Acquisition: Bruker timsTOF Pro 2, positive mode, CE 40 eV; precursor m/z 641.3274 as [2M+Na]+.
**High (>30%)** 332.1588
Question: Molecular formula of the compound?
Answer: C15H23N3O4
Question: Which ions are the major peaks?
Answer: 332.1588 C15H23N3NaO4+
Question: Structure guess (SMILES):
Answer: COC1CC(CC(=O)O)N(C(=O)c2cnn(C(C)(C)C)c2)C1
